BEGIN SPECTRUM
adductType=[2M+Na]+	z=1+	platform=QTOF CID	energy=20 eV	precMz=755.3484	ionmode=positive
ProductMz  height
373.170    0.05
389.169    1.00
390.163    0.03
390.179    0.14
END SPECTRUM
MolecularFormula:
C19H22N6O2
Which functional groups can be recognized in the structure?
urea, pyridine, piperidine, pyrrolidine, imidazole
Structure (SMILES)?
O=C(N1CCCC1)N1CCC(c2nc(-c3ccn4cncc4c3)no2)CC1
